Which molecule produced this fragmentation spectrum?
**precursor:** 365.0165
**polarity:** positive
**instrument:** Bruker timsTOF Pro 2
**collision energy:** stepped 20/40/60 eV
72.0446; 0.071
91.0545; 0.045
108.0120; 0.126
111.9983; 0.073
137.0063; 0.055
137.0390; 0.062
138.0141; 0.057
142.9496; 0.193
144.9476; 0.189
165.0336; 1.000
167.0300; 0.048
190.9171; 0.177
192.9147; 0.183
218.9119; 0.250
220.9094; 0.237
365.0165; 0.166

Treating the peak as [M+H]+ leaves a neutral of 365.0165 - 1.0073 = 364.0092 Da.
The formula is C12H17BrN2O4S (0.0 ppm, RDBE 5).
Sub-formulas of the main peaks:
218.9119 C6H4BrO2S+, loss of C6H14N2O2
190.9171 C5H4BrOS+, loss of C7H14N2O3
142.9496 C5H4Br+, loss of C7H14N2O4S
138.0141 C7H6OS+, loss of C5H12BrN2O3
137.0063 C7H5OS+, loss of C5H13BrN2O3
91.0545 C7H7+, loss of C5H11BrN2O4S
72.0446 C3H6NO+, loss of C9H12BrNO3S
The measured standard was 2-(5-bromo-2-ethoxybenzenesulfonamido)-N,N-dimethylacetamide (C12H17BrN2O4S), SMILES C(NS(=O)(=O)c1cc(Br)ccc1OCC)C(=O)N(C)C.
